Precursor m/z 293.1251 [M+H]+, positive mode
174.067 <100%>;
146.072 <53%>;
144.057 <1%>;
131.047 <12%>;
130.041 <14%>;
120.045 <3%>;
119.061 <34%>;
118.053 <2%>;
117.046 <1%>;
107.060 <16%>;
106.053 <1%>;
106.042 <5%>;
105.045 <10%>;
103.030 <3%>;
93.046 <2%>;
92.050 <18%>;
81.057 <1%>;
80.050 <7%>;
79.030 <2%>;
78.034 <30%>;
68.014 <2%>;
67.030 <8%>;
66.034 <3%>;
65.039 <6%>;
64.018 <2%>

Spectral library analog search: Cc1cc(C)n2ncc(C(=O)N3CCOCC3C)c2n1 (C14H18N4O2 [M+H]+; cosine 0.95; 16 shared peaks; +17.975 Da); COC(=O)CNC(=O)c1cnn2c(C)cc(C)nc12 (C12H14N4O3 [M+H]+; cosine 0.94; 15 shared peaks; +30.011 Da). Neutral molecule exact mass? 292.1172. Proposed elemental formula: C13H16N4O4. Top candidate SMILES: n1cc(C(=O)NC(CO)C(=O)OC)c2nc(C)cc(C)n12. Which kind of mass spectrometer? Bruker timsTOF Pro 2. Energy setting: 60 eV. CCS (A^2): 163.4.
